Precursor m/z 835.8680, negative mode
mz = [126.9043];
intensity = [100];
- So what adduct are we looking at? [M+HCOO]-
- What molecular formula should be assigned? C18H24I3N3O8
- Chemical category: Benzoic acids and derivatives
- Give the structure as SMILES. CC(=O)N(CC(O)CO)c1c(I)c(C(=O)NCCO)c(I)c(C(=O)NCC(O)CO)c1I
- Name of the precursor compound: ioxilan
- Instrument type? Orbitrap ID-X
- Collision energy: NCE 15
